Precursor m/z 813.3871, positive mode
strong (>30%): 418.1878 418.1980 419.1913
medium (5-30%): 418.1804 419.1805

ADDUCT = [2M+Na]+
FORMULA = C18H29N5O3S
INSTRUMENT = Bruker timsTOF Pro 2
COLLISION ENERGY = 20 eV
CCS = 282.8
